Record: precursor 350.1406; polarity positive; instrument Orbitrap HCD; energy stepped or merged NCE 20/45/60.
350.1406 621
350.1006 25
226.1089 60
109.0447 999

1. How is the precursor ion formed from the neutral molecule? [M+H]+
2. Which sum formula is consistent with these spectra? C19H16FN5O
3. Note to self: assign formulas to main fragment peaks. 226.1089 C12H12N5+, 109.0447 C7H6F+
4. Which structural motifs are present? lactam, benzene ring, pyrimidine, aryl fluoride
5. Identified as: 8-[(2-FLUOROPHENYL)METHYL]-4-METHYL-2-(PYRAZIN-2-YL)-5H,6H,7H,8H-PYRIDO[2,3-D]PYRIMIDIN-7-ONE
6. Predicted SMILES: Cc1nc(-c2cnccn2)nc2c1CCC(=O)N2Cc1ccccc1F
